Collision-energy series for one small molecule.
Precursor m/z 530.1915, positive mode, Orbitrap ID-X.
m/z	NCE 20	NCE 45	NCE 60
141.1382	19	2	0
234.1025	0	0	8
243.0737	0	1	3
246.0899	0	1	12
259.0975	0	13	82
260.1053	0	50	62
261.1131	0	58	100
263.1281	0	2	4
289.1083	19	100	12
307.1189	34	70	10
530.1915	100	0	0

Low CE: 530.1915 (C28H23F3N7O+) most intense. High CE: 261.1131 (C16H13N4+) most intense.
Adduct: [M+H]+
Formula: C28H22F3N7O
Class: Benzene and substituted derivatives / Anilides
Name: Nilotinib
Smiles: Cc1cn(-c2cc(NC(=O)c3ccc(C)c(Nc4nccc(-c5cccnc5)n4)c3)cc(C(F)(F)F)c2)cn1
